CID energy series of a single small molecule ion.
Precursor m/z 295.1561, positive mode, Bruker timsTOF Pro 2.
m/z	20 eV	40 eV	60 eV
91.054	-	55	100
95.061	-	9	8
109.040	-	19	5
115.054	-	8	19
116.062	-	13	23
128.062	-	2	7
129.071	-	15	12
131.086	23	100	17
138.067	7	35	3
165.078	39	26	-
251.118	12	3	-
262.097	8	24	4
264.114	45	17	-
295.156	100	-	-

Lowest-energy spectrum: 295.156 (C17H19N4O+) on top. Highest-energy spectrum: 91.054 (C7H7+) on top.
What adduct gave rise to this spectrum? [M+H]+. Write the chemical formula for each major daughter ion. 264.114 C16H14N3O+, 262.097 C16H12N3O+, 165.078 C7H9N4O+, 131.086 C10H11+, 129.071 C10H9+, 116.062 C9H8+, 115.054 C9H7+, 91.054 C7H7+. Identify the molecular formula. C17H18N4O. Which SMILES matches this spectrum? Cc1noc2ncnc(N(C)C3CCc4ccccc4C3)c12.
